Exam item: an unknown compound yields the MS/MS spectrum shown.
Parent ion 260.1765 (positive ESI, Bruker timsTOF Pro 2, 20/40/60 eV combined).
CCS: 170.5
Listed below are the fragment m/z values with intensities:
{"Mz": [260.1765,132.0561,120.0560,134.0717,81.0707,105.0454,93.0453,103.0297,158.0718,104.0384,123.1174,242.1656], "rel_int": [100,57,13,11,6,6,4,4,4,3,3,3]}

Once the [M+H]+ adduct is accounted for, M = 260.1765 - 1.0073 = 259.1692 Da.
Mass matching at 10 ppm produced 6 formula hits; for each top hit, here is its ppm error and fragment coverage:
C12H22FN3O2 -1.5 ppm, 13%
C15H21N3O +2.9 ppm, 100%
C8H18FN9 +8.9 ppm, 15%
Flag: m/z 123.1174 has no C8H18FN9-derived formula; C15H21N3O gives C9H15+.
Best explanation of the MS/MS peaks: C15H21N3O (+2.9 ppm, RDBE 7).
Fragment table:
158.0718 C9H8N3+, loss of C6H14O
134.0717 C7H8N3+, loss of C8H14O
132.0561 C7H6N3+, loss of C8H16O
120.0560 C6H6N3+, loss of C9H16O
105.0454 C6H5N2+, loss of C9H17NO
104.0384 C6H4N2+, loss of C9H18NO
103.0297 C6H3N2+, loss of C9H19NO
93.0453 C5H5N2+, loss of C10H17NO
81.0707 C6H9+, loss of C9H13N3O
Possible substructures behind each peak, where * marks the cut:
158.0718 *CC(*)CNc1ccc(C#N)nc1
134.0717 *CNc1ccc(C#N)nc1
132.0561 *CNc1ccc(C#N)nc1
120.0560 *Nc1ccc(C#N)nc1
Match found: C15H21N3O / CC(C)C1OCCCC1CNc1ccc(C#N)nc1
